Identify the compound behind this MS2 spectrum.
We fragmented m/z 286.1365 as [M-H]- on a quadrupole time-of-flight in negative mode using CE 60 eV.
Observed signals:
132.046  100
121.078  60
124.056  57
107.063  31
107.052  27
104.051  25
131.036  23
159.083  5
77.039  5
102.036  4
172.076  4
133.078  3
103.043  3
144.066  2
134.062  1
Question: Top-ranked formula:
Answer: C16H18FN3O
Question: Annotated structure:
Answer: Cc1ccc(F)c(NC(=O)C2CCc3cnc(C)n3C2)c1
